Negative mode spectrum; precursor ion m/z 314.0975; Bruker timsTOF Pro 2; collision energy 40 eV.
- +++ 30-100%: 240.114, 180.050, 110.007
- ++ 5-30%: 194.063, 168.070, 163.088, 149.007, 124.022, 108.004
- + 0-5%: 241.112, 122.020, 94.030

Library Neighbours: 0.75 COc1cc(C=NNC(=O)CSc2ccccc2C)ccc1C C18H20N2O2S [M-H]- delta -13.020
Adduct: [M-H]-
Candidate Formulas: C16H14F5N (+0.4 ppm), C16H17N3O2S (+2.0 ppm), C11H18ClN7S (+4.7 ppm), C9H18FN3O8 (-9.6 ppm); 48 CHNOPSFCl formulas within 10 ppm
Formula: C16H17N3O2S
Precursor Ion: C16H16N3O2S-
Fragments: 163.088 C9H11N2O-, 149.007 C8H5OS-, 110.007 C5H4NS-
Smiles: CN(C)C(=O)c1ccc(NC(=O)CSc2ccccn2)cc1
